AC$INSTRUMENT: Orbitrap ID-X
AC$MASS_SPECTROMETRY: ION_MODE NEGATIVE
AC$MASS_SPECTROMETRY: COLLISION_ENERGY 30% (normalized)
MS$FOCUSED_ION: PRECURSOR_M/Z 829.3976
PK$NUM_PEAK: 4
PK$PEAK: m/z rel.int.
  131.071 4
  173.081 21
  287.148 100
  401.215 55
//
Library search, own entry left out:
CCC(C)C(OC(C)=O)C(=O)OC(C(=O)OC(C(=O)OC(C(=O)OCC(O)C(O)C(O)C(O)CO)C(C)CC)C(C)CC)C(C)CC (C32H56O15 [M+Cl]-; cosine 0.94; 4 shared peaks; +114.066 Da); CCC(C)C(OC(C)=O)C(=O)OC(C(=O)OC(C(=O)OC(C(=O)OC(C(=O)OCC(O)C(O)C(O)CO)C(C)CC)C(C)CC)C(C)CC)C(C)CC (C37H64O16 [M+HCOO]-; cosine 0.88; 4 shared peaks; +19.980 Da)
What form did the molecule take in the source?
[M+Cl]-
Molecular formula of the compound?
C38H66O17
Peak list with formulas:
401.215 C20H33O8-, 287.148 C14H23O6-, 173.081 C8H13O4-
Identify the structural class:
Hexacarboxylic acids and derivatives
Structure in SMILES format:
CCC(C)C(OC(C)=O)C(=O)OC(C(=O)OC(C(=O)OC(C(=O)OC(C(=O)OCC(O)C(O)C(O)C(O)CO)C(C)CC)C(C)CC)C(C)CC)C(C)CC
